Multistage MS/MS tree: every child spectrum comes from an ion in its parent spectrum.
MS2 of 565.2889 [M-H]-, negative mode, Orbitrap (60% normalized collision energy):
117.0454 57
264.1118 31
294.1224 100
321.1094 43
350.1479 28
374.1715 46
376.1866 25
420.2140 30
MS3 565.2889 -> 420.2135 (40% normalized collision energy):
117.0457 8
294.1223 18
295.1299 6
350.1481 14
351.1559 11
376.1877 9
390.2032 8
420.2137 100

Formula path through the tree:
C28H37N8O5- -(C6H11NO3)-> C22H26N7O2-
Best-fit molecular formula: C28H38N8O5
Name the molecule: HDACs/mTOR Inhibitor 1
Any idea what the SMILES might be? CC1CN(C(=O)Nc2ccc(-c3nc(N4CCOCC4)c4cnn(CCCCCCC(=O)NO)c4n3)cc2)CCO1
